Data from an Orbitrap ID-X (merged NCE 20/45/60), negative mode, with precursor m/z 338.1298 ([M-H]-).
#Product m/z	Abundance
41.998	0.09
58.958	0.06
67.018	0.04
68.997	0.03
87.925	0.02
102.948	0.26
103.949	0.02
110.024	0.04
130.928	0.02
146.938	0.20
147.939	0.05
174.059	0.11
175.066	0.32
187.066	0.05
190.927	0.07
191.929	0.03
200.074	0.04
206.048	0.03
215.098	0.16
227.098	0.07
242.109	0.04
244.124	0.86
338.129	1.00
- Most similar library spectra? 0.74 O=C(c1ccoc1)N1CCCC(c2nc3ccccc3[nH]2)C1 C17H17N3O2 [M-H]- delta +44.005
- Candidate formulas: C12H15F2N9O (+0.9 ppm), C14H27ClNO4P (+1.3 ppm), C16H22ClF4N (-1.8 ppm), C19H18FN3O2 (-3.6 ppm), C9H22ClN9OS (+4.2 ppm); 25 CHNOPSFCl formulas within 5 ppm
- What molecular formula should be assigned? C19H18FN3O2
- Top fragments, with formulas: 244.124 C14H15FN3-; 242.109 C14H13FN3-; 227.098 C14H12FN2-; 215.098 C13H12FN2-; 187.066 C11H8FN2-; 175.066 C10H8FN2-; 174.059 C10H7FN2-; 41.998 CNO-
- Indicative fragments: 41.998 = cyanate
- Structural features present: amide, benzene ring, piperidine, furan, pyrazole, aryl fluoride
- Name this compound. 3-[3-(4-FLUOROPHENYL)-1H-PYRAZOL-5-YL]-1-(FURAN-3-CARBONYL)PIPERIDINE
- Candidate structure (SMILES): O=C(c1ccoc1)N1CCCC(c2cc(-c3ccc(F)cc3)n[nH]2)C1
